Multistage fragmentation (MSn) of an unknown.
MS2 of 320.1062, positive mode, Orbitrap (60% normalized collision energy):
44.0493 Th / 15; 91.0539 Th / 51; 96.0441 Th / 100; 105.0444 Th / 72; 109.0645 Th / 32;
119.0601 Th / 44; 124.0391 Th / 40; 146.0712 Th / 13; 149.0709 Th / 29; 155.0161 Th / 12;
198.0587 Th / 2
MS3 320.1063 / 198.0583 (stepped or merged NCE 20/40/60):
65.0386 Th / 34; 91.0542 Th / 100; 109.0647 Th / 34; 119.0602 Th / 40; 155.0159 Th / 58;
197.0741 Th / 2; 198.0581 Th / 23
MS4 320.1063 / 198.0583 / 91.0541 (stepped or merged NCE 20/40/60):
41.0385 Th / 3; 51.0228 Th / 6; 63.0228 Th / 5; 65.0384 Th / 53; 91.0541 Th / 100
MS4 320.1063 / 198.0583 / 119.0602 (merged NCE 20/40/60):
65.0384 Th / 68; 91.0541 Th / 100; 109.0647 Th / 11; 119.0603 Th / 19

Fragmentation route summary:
C15H18N3O3S+, minus C6H6N2O gives C9H12NO2S+, minus C2H5NO2S gives C7H7+
- In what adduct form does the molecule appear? [M+H]+
- Deduce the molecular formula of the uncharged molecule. C15H17N3O3S
- Structure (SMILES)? Cc1ccc(S(=O)(=O)NCCNC(=O)c2ccccn2)cc1
